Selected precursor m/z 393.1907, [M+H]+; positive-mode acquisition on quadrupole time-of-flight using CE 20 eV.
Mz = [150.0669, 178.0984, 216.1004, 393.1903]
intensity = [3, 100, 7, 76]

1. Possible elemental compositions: C20H23F3N4O (+2.6 ppm), C22H24N4O3 (-3.6 ppm), C15H24N10OS (-5.4 ppm), C17H32N2O4S2 (+7.8 ppm); 95 CHNOPSFCl formulas within 10 ppm
2. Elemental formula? C20H23F3N4O
3. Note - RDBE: 10
4. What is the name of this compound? 3-(3-cyclobutyl-1-methyl-1H-pyrazol-5-yl)-1-cyclopropyl-1-{[4-(trifluoromethyl)phenyl]methyl}urea
5. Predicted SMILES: Cn1nc(C2CCC2)cc1NC(=O)N(Cc1ccc(C(F)(F)F)cc1)C1CC1
